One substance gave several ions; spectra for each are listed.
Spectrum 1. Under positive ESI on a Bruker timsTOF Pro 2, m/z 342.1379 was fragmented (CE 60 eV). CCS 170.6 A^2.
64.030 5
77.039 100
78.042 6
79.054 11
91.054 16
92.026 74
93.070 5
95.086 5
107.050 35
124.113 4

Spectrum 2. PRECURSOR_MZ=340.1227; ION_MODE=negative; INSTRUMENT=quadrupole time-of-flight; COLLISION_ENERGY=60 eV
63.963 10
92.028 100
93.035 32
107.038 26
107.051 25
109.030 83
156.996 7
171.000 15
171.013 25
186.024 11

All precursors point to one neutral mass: 341.1306 from 342.1379 as [M+H]+; 341.1300 from 340.1227 as [M-H]-.
FORMULA	C16H23NO5S
FRAGMENTS	from the [M-H]- precursor, 171.013 C7H7O3S-, 109.030 C6H5O2-, 107.038 C6H5NO-, 93.035 C6H5O-, 92.028 C6H4O-
SMILES	COc1cccc(S(=O)(=O)N2CCCCC2CCCC(=O)O)c1
